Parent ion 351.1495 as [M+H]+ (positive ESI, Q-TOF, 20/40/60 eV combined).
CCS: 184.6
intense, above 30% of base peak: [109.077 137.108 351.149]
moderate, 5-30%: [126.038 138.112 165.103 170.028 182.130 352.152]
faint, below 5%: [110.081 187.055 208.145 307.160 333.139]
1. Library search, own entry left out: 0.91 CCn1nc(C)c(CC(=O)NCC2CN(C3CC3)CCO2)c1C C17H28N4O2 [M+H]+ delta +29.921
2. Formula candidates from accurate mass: C16H22N4O3S (+2.7 ppm), C19H18F4N2 (+4.6 ppm), C18H20F2N2O3 (-5.6 ppm), C15H27Cl2F3O (+8.9 ppm); 70 CHNOPSFCl formulas within 10 ppm
3. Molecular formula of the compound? C16H22N4O3S
4. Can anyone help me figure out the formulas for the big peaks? 170.028 C7H8NO2S+, 165.103 C9H13N2O+, 137.108 C8H13N2+, 126.038 C6H8NS+, 109.077 C6H9N2+
5. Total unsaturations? 8
6. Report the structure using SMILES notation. CCn1nc(C)c(CC(=O)NC(C)c2nc(C)c(C(=O)O)s2)c1C
7. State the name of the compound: 2-{1-[2-(1-ethyl-3,5-dimethyl-1H-pyrazol-4-yl)acetamido]ethyl}-4-methyl-1,3-thiazole-5-carboxylic acid
